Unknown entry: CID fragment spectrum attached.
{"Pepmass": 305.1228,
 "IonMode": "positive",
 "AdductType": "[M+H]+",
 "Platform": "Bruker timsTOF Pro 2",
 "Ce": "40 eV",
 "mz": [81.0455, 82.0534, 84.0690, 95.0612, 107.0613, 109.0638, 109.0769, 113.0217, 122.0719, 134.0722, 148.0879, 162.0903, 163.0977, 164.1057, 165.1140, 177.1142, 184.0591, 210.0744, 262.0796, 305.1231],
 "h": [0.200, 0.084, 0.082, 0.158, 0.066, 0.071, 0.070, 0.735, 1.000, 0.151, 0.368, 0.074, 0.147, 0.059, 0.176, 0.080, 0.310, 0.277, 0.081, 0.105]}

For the [M+H]+ case the neutral comes to 305.1228 - 1.0073 = 304.1155 Da.
A 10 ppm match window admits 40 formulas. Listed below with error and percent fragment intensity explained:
C12H15F3N4O2 +2.7 ppm, 100%
C10H12N10O2 +3.5 ppm, 100%
C14H16N4O4 -5.4 ppm, 98%
C9H16N6O6 +7.9 ppm, 100%
C11H17FN4O5 -9.1 ppm, 98%
Although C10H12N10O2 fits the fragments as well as C12H15F3N4O2 does, the formula is C12H15F3N4O2 (+2.7 ppm, RDBE 6).
Major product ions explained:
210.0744 C8H11F3NO2+, loss of C4H5N3
184.0591 C6H9F3NO2+, loss of C6H7N3
165.1140 C8H13N4+, loss of C4H3F3O2
163.0977 C8H11N4+, loss of C4H5F3O2
113.0217 C3H4F3O+, loss of C9H12N4O
Formula C12H15F3N4O2 - structure C1CN(C(=O)COCC(F)(F)F)CCN1c1cnccn1.
